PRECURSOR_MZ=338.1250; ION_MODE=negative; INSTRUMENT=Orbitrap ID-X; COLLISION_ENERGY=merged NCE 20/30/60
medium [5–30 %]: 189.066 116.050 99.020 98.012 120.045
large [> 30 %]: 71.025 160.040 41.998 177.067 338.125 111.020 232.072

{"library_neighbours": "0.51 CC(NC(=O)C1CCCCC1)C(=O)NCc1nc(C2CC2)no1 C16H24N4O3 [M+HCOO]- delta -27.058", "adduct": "[M-H]-", "formula": "C17H17N5O3", "fragments": "177.067 C9H9N2O2-, 160.040 C9H6NO2-, 111.020 C4H3N2O2-, 71.025 C2H3N2O-, 41.998 CNO-", "groups": "amide, benzene ring", "smiles": "O=C(NCC(=O)NCc1nc(-c2cccn2C)no1)c1ccccc1"}
